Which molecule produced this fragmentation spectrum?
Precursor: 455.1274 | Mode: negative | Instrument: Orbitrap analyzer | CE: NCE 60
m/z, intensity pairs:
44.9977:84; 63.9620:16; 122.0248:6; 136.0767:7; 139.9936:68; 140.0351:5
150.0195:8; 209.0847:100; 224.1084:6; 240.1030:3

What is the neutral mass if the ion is [M+HCOO]-? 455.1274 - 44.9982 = 410.1292 Da.
My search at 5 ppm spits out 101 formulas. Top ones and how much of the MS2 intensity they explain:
C17H23ClN6O2S +0.1 ppm, 72%
C16H23N6O3PS +0.5 ppm, 72%
C22H22N2O4S -2.0 ppm, 72%
Rather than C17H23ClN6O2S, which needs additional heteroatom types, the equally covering C22H22N2O4S is selected (-2.0 ppm, RDBE 13).
Fragment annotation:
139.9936 C6H4O2S-, loss of C17H19N2O4
136.0767 C8H10NO-, loss of C15H13NO5S
63.9620 O2S-, loss of C23H23N2O4
Conclusion: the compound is COc1ccccc1N(C)S(=O)(=O)c1ccc(C(=O)NCc2ccccc2)cc1, formula C22H22N2O4S.
